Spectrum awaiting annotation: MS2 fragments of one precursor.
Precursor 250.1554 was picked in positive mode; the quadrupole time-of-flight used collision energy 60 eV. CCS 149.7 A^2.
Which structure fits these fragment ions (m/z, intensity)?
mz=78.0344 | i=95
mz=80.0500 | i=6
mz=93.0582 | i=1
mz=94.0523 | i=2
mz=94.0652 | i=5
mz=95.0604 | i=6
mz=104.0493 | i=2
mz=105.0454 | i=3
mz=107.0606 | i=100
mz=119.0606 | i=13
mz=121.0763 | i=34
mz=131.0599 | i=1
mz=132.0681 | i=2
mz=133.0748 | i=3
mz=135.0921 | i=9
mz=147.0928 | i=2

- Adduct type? [M+H]+
- What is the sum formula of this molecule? C13H19N3O2
- Substructures: amide; alcohol; aniline nitrogen; pyridine
- Structure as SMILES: CC(O)C(=O)N1CCCN(c2ccccn2)CC1
